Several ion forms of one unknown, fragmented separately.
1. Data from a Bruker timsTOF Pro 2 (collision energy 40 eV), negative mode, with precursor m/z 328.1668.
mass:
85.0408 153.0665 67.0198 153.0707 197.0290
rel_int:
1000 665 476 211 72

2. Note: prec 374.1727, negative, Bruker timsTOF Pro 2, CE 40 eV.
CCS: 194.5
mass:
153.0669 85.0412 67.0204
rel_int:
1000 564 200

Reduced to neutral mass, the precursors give 329.1741 from 328.1668 as [M-H]-, 329.1745 from 374.1727 as [M+HCOO]-.
Neutral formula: C18H23N3O3
Assign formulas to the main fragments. from the [M-H]- precursor, 153.0665 C7H9N2O2-; 85.0408 C3H5N2O-; 67.0198 C4H3O-
SMILES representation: CC(CCc1ccccc1)NC(=O)NCCNC(=O)c1ccco1
Identify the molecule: N-(2-{[(4-phenylbutan-2-yl)carbamoyl]amino}ethyl)furan-2-carboxamide
